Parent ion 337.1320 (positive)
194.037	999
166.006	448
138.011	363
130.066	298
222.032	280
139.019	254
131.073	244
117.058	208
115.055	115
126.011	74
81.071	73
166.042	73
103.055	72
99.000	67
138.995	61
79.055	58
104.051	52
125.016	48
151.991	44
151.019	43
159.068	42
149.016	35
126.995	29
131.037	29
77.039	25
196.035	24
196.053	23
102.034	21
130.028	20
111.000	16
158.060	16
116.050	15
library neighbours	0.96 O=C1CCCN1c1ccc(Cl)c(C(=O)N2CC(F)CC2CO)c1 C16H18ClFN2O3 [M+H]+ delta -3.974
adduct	[M+H]+
neutral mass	336.1241
candidate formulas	C17H21ClN2O3 (+1.9 ppm), C21H21O2P (-9.5 ppm), C8H22F2N6O2S2 (+10.0 ppm); 66 CHNOPSFCl formulas within 10 ppm
formula	C17H21ClN2O3
smiles	O=C(NC1(CO)CCCC1)c1cc(N2CCCC2=O)ccc1Cl
instrument	Bruker timsTOF Pro 2
collision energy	60 eV
ccs	180.5
